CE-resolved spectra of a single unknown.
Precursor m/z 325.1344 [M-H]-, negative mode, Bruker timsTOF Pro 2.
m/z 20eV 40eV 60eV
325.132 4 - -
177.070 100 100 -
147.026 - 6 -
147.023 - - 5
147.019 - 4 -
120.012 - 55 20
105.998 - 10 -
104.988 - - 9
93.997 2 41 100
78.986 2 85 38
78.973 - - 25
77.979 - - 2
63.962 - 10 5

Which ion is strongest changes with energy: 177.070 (C6H13N2O2S-) at the low end, 93.997 (CH4NO2S-) at the high end.
Product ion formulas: 177.070 C6H13N2O2S-, 120.012 C3H6NO2S-, 105.998 C2H4NO2S-, 93.997 CH4NO2S-, 78.986 CH3O2S-, 78.973 HNO2S-
Based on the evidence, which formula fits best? C14H22N4O3S
Best-matching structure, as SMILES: CC(NC(=O)N1CCCN(S(C)(=O)=O)CC1)c1cccnc1
Q: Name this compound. 4-methanesulfonyl-N-[1-(pyridin-3-yl)ethyl]-1,4-diazepane-1-carboxamide
